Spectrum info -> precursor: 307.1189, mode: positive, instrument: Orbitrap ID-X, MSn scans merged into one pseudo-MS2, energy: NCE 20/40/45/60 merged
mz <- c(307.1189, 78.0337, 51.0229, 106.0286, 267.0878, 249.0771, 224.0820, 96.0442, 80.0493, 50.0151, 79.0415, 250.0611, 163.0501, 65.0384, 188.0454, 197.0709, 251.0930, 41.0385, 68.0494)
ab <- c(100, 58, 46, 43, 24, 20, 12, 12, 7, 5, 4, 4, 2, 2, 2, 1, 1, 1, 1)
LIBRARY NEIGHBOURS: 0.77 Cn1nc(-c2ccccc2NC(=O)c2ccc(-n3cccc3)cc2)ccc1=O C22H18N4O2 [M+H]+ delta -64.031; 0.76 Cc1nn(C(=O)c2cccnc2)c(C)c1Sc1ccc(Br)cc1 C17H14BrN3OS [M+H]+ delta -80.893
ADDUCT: [M+H]+
CANDIDATE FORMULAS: C17H14N4O2 (-0.2 ppm), C9H15F5N4O2 (+0.3 ppm), C12H17F3N4S (-3.2 ppm), C16H18O6 (+4.2 ppm), C14H20F2O3S (+4.9 ppm); 25 CHNOPSFCl formulas within 5 ppm
FORMULA: C17H14N4O2
RDBE: 13
GROUPS: amide; benzene ring; pyridine; pyrimidine
SMILES: O=C(Nc1ccc2ncn(C3CC3)c(=O)c2c1)c1cccnc1
